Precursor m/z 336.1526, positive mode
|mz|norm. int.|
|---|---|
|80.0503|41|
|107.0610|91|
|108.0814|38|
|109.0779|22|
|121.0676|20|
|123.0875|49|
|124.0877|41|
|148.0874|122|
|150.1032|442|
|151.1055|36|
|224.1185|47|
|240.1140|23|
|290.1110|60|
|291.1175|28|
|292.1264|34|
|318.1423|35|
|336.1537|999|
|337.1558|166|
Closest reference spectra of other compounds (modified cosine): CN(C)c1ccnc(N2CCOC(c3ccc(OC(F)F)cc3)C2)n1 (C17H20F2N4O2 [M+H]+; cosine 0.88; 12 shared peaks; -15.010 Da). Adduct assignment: [M+H]+. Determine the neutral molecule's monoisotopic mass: 335.1445. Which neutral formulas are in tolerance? C17H19F2N3O2 (+2.4 ppm), C22H22ClN (+3.7 ppm), C13H25ClF3NO3 (-6.5 ppm); 45 CHNOPSFCl formulas within 10 ppm. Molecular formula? C17H19F2N3O2. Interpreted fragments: 318.1423 C17H18F2N3O+, 292.1264 C15H16F2N3O+, 290.1110 C15H14F2N3O+, 224.1185 C14H14N3+, 148.0874 C8H10N3+. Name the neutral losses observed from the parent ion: H2O (water) to 318.1423. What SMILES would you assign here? Cc1cnc(N2CCOC(c3ccc(OC(F)F)cc3)C2)nc1C. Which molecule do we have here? 2-[4-(difluoromethoxy)phenyl]-4-(4,5-dimethylpyrimidin-2-yl)morpholine. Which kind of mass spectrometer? Bruker timsTOF Pro 2. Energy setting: 20/40/60 eV combined. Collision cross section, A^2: 177.5.
